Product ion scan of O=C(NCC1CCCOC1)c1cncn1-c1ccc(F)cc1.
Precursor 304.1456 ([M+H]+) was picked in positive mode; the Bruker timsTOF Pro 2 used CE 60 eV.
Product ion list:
high (30-100%)	109.045 [C7H6F+], 122.041, 134.041, 163.067 [C9H8FN2+]
mid (5-30%)	83.029, 95.029 [C6H4F+], 107.030, 116.050, 135.048, 136.056, 161.052 [C9H6FN2+], 189.047 [C10H6FN2O+]
low (0-5%)	108.037, 146.041 [C9H5FN+]
Ion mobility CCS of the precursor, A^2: 173.3
